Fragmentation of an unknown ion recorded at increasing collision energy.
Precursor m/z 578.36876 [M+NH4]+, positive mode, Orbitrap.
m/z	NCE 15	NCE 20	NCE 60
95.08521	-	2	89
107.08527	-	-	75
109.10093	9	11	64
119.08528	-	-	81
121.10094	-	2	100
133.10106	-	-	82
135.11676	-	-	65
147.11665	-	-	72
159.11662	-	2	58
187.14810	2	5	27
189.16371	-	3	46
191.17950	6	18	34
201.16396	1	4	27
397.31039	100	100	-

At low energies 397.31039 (C27H41O2+) dominates the spectrum; 121.10094 (C9H13+) does so at high energies.
formula	C32H48O8
smiles	CC(=O)OC1CC2C3(C)CCC(OC(=O)CC(=O)O)C(C)(C)C3CCC2(C)C2(C)CCC(C3(C)CCC(=O)O3)C12
reported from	Betula pendula
